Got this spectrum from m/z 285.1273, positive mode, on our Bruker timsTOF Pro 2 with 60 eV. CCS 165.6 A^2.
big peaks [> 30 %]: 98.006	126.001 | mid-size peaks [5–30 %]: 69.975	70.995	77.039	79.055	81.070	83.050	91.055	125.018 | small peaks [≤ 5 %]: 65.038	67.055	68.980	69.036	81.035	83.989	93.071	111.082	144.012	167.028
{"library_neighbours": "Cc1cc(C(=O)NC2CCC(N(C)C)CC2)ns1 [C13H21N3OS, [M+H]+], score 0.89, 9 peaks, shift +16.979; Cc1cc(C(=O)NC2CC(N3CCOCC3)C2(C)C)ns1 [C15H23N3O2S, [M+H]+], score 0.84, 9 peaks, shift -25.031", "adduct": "[M+H]+", "formula": "C13H20N2O3S", "groups": "amide, methoxy", "smiles": "COCC(NC(=O)c1cc(C)sn1)C1CCOCC1", "name": "N-[2-methoxy-1-(oxan-4-yl)ethyl]-5-methyl-1,2-thiazole-3-carboxamide"}
